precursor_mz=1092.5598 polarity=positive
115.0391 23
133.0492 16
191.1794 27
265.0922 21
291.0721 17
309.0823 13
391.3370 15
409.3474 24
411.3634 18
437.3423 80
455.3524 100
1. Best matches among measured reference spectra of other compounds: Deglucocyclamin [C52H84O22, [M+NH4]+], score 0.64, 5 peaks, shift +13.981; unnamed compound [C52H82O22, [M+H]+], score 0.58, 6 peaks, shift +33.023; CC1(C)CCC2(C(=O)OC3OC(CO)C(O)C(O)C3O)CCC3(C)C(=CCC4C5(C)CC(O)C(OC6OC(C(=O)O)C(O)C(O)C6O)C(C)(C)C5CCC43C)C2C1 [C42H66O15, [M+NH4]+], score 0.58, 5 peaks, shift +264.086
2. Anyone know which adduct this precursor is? [M+NH4]+
3. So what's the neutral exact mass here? 1074.5247
4. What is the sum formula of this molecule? C52H82O23
5. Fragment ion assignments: 133.0492 C5H9O4+, 115.0391 C5H7O3+
6. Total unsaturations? 12
7. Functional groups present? carboxylic acid; ester; alcohol; glycoside
8. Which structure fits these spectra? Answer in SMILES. C1(CO)OC(OC(=O)C23CCC(C)(C)CC2C2=CCC4C5(C)CCC(OC6OC(C(=O)O)C(OC7OCC(O)C(O)C7O)C(OC7OCC(O)(CO)C7O)C6O)C(C)(C)C5CCC4(C)C2(C)CC3O)C(O)C(O)C1O
9. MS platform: Orbitrap ID-X
10. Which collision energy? 20% (normalized)
